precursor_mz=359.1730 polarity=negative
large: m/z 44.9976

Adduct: [M+HCOO]-
Neutral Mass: 314.1743
Formula: C17H22N4O2
Smiles: CC(C)(O)c1cn(CC2CC(=O)N(Cc3ccccc3)C2)nn1
Instrument: Orbitrap ID-X
Collision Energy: NCE 20%
